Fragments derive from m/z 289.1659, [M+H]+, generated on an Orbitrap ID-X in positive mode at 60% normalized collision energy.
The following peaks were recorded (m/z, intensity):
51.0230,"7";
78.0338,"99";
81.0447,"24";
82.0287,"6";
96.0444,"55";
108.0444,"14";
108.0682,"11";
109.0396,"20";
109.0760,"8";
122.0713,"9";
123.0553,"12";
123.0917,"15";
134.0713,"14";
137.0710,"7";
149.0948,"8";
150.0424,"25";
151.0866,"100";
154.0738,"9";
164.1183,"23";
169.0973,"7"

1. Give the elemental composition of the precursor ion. C15H21N4O2+
2. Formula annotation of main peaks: 151.0866 C8H11N2O+; 150.0424 C7H6N2O2+; 96.0444 C5H6NO+; 81.0447 C4H5N2+; 78.0338 C5H4N+
3. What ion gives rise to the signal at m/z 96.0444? C5H6NO+
4. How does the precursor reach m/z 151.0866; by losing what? C7H10N2O
5. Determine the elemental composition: C15H20N4O2
6. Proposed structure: COc1cccnc1N(C)C(=O)c1cc(C(C)C)nn1C
